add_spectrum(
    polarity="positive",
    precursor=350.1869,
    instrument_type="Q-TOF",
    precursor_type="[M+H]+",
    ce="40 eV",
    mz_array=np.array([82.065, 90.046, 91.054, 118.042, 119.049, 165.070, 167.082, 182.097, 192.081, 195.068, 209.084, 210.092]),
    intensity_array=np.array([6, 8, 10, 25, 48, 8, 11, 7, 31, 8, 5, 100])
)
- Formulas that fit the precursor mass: C15H29Cl2N5 (-1.1 ppm), C21H23N3O2 (+1.7 ppm), C16H21F2N7 (-8.7 ppm), C18H24F5N (-9.4 ppm), C17H19N9 (+9.4 ppm); 41 CHNOPSFCl formulas within 10 ppm
- Which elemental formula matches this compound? C21H23N3O2
- Give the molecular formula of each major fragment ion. 210.092 C14H12NO+; 192.081 C14H10N+; 119.049 C8H7O+
- What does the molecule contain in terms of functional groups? amide, lactam, tertiary amine, benzene ring, piperidine
- Identify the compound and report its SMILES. O=C(Nc1ccccc1)c1cccc(CN2CCC3C(=O)NCC3C2)c1
